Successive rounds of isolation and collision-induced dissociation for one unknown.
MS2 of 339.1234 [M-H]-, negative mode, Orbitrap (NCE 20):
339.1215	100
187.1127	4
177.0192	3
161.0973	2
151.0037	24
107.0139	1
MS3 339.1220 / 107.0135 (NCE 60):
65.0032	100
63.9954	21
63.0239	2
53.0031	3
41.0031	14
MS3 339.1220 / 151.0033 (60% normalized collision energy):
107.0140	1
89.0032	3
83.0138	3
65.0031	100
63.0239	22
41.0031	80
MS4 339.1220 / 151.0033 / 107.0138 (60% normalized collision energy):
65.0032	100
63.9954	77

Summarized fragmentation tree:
C20H19O5-, minus C14H16O3 gives C6H3O2-
C20H19O5-, minus C13H16O gives C7H3O4-, minus CO2 gives C6H3O2-
formula: C20H20O5
class: Flavonoids / Flavans
smiles: CC(C)=CCc1cc(C2CC(=O)c3c(O)cc(O)cc3O2)ccc1O
name: Licoflavanone
main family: Fabaceae
